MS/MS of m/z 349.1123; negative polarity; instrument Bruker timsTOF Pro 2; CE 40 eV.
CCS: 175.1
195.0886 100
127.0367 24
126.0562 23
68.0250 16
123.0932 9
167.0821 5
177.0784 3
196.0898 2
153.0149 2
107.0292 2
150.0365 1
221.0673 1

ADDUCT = [M-H]-
FORMULA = C16H16F2N4O3
FRAGMENTS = 195.0886 C8H11N4O2-; 127.0367 C7H5F2-; 126.0562 C6H8NO2-; 68.0250 C2H2N3-
SMILES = O=C(Cc1cccc(F)c1F)NC1CC(C(=O)O)CC1n1ccnn1
